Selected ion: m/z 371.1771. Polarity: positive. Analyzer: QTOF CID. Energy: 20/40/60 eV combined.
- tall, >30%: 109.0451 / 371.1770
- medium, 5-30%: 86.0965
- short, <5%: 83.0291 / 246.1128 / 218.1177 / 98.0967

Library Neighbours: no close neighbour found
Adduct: [M+H]+
Neutral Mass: 370.1693
Formula: C21H23FN2O3
Diagnostic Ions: 109.0451 = fluorobenzyl
Rdbe: 11
Smiles: N1(C(=O)c2ccccc2OCC(=O)NCc2ccc(F)cc2)CCCCC1
